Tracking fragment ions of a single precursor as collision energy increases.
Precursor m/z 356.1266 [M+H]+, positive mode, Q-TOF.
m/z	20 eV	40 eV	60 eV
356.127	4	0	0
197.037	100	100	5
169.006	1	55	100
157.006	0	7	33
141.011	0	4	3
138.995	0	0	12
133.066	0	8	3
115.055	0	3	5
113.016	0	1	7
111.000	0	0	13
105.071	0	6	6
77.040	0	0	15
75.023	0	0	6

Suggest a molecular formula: C17H22ClNO5. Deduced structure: O=C(O)CC1(NCc2cc(Cl)c3c(c2)OCCCO3)CCOCC1.
